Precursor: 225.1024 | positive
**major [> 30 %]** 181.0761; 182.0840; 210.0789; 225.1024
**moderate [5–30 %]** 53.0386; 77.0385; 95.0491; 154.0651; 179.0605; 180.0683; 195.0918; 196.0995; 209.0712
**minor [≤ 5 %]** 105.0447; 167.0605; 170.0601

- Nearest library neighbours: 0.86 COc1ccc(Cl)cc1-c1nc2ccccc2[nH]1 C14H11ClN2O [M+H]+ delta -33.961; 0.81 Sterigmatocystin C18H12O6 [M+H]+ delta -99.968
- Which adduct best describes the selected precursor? [M]+
- MolecularFormula: C14H13N2O+
- Molecule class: Benzodiazines
- Functional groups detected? methoxy; benzene ring
- Name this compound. 1-methoxy-5-methylphenazin-5-ium
- Enter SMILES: COc1cccc2c1nc1ccccc1[n+]2C
- Instrument: Orbitrap ID-X, MSn scans merged into one pseudo-MS2
- CE: NCE 20/40/45/60 merged
